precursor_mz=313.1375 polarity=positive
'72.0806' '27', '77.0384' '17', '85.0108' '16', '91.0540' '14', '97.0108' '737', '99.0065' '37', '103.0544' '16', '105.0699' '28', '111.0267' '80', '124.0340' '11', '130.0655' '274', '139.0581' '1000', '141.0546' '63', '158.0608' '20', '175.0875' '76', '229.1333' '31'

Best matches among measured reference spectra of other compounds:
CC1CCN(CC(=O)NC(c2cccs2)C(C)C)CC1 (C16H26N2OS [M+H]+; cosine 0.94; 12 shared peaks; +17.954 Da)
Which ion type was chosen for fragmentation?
[M+H]+
Formula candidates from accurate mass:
C14H23ClF2O3 (-0.5 ppm), C18H20N2OS (+1.9 ppm), C14H26ClFO2S (-7.6 ppm); 42 CHNOPSFCl formulas within 10 ppm
Which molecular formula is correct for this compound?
C18H20N2OS
What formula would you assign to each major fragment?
229.1333 C14H17N2O+, 175.0875 C10H11N2O+, 139.0581 C8H11S+, 130.0655 C9H8N+, 97.0108 C5H5S+
Substructure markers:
130.0655 = indolylmethyl (quinolinium)
Degrees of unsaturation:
10
Structure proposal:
c1(C(NC(=O)Cc2c[nH]c3ccccc23)C(C)C)cccs1
MS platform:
Bruker timsTOF Pro 2
CE:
stepped 20/40/60 eV
CCS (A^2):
169.8
